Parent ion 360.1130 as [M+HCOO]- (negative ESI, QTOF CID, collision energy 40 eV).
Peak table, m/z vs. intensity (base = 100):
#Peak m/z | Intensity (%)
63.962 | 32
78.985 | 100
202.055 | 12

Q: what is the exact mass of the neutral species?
315.1140
Precursor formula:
C15H22NO7S-
Propose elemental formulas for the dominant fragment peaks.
202.055 C8H12NO3S-; 78.985 CH3O2S-; 63.962 O2S-
Any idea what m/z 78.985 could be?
CH3O2S-
What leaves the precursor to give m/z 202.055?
C7H10O4
Which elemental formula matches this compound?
C14H21NO5S
Number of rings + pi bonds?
5
Which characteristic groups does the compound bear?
amide; alcohol; furan
Identified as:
5-(hydroxymethyl)-N-[(1R,2R)-2-methanesulfonylcyclohexyl]-3-methylfuran-2-carboxamide
Tentative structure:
Cc1cc(CO)oc1C(=O)NC1CCCCC1S(C)(=O)=O
